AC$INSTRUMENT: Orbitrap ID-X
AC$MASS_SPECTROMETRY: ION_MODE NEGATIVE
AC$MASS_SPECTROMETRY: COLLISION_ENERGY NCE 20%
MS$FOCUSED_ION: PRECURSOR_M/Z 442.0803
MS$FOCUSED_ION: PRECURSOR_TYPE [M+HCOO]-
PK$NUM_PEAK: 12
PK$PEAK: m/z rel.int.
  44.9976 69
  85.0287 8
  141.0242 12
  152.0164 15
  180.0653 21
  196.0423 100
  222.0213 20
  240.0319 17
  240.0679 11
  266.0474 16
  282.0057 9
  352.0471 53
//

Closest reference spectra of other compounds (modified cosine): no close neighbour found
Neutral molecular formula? C17H19NO8S
What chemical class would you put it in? Carboxylic acids and derivatives / Amino acids, peptides, and analogues
2D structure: Cc1oc(=O)oc1COC(=O)C1=C(C2CCCO2)SC2C(C(C)O)C(=O)N12
